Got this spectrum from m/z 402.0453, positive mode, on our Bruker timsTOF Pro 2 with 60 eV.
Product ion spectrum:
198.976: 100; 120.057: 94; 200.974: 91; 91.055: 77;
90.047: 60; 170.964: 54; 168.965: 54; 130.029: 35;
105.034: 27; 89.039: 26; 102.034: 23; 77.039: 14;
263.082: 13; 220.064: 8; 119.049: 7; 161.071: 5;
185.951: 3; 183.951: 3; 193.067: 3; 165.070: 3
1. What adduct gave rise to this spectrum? [M+H]+
2. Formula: C18H16BrN3O3
3. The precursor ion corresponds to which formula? C18H17BrN3O3+
4. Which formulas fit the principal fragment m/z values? 198.976 C8H8BrO+; 91.055 C7H7+; 90.047 C7H6+
5. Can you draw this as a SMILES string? CNC(=O)c1nn(Cc2cc(OC)ccc2Br)c(=O)c2ccccc12
6. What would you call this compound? 3-[(2-bromo-5-methoxyphenyl)methyl]-N-methyl-4-oxo-3,4-dihydrophthalazine-1-carboxamide
